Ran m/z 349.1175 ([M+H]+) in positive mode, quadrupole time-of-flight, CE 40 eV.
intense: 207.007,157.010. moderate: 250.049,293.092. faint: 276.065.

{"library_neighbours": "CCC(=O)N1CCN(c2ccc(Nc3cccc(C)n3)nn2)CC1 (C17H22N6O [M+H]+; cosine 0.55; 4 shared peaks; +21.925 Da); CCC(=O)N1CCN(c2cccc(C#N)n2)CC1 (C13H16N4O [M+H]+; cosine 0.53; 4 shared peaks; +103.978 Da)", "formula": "C15H16F4N2O3", "fragments": "293.092 C12H13F4N2O2+, 250.049 C10H8F4NO2+, 157.010 C7H3F2O2+", "rdbe": "7", "smiles": "CCC(=O)N1CCN(C(=O)c2c(F)cc(OC(F)F)cc2F)CC1"}
